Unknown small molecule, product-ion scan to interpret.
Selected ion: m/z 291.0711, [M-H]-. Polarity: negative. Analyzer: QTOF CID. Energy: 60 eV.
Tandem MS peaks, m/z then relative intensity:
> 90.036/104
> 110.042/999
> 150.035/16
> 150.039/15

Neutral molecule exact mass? 292.0779
Identify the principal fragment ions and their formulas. 110.042 C6H5FN-
What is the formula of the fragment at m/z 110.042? C6H5FN-
Which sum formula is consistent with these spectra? C15H14ClFN2O
Functional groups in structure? amide; secondary amine; benzene ring; aryl fluoride; aryl chloride
Name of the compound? 2-{[(2-chlorophenyl)methyl]amino}-N-(4-fluorophenyl)acetamide
Annotated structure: O=C(CNCc1ccccc1Cl)Nc1ccc(F)cc1
